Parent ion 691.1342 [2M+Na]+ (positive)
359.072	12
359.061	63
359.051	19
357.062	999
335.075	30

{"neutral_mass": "334.0711", "formula": "C12H13F3N4O2S", "instrument": "Bruker timsTOF Pro 2", "collision_energy": "40 eV", "ccs": "236.5"}
